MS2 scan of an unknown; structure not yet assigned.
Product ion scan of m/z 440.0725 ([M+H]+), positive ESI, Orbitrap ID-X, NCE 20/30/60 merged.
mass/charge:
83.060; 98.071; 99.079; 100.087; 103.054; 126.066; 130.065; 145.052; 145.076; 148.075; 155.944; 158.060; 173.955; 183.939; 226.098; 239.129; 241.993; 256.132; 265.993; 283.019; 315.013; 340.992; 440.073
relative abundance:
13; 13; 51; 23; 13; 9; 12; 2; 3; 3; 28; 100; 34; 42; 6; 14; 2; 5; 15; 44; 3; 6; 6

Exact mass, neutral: 439.0644. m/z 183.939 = C6H3BrNO+. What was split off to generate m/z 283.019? C10H7NO. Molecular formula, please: C20H18BrN5O2. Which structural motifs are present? amide, benzene ring, pyridine, indole, aryl bromide. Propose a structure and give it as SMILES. Cc1ccc2[nH]c(-c3nc(CCN(C)C(=O)c4cncc(Br)c4)no3)cc2c1. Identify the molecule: 5-BROMO-N-METHYL-N-{2-[5-(5-METHYL-1H-INDOL-2-YL)-1,2,4-OXADIAZOL-3-YL]ETHYL}PYRIDINE-3-CARBOXAMIDE.
